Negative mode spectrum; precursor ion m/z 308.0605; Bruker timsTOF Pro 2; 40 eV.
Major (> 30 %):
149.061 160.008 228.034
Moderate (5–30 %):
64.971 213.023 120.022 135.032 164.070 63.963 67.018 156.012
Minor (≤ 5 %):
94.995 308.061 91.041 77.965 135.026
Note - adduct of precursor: [M-H]-
Molecular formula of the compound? C14H15NO5S
In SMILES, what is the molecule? CCOC(=O)c1cccc(S(=O)(=O)NCc2ccco2)c1
